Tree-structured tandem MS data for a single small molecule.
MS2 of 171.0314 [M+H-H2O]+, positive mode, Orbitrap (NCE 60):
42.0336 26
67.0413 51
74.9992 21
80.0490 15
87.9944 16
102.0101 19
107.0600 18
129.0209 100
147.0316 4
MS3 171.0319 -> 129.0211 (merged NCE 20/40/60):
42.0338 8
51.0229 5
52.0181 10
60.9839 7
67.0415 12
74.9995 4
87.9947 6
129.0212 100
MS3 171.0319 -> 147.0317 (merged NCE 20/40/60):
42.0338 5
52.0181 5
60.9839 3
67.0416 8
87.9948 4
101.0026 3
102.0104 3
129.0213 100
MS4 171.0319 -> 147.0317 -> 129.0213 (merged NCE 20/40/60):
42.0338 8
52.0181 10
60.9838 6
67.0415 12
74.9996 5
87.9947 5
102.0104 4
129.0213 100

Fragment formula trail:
C7H8ClN2O+ -(C2H2O)-> C5H6ClN2+
C7H8ClN2O+ -(C2)-> C5H8ClN2O+ -(H2O)-> C5H6ClN2+
FORMULA	C7H9ClN2O2
SMILES	Cn1cc(Cl)c(CCC(=O)O)n1
